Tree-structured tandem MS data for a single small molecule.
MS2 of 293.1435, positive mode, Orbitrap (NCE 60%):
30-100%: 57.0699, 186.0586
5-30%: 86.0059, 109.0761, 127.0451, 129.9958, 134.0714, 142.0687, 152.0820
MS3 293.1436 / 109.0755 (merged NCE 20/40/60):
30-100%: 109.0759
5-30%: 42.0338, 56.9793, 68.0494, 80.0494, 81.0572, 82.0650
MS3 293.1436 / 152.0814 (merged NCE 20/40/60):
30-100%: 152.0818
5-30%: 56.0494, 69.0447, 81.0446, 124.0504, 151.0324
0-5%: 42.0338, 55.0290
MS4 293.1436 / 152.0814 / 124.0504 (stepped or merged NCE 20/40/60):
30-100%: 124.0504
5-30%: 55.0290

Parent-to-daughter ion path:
C14H21N4OS+, minus C8H12N2OS gives C6H9N2+
C14H21N4OS+, minus C7H11NS gives C7H10N3O+, minus C2H4 gives C5H6N3O+
Selected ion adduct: [M+H]+. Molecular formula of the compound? C14H20N4OS. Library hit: 2-tert-butyl-N-(3-ethyl-1-methyl-1H-pyrazol-4-yl)-1,3-thiazole-4-carboxamide. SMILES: CCc1nn(C)cc1NC(=O)c1csc(C(C)(C)C)n1.
